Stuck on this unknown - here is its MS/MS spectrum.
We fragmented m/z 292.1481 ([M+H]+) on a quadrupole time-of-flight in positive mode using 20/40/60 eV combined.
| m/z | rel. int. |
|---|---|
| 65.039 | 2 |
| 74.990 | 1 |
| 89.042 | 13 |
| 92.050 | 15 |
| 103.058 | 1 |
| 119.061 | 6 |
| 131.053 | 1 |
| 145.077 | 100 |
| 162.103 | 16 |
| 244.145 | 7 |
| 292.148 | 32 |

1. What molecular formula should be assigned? C15H21N3OS
2. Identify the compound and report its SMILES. CCC(CC(=O)NC(C)c1nc2ccccc2[nH]1)SC
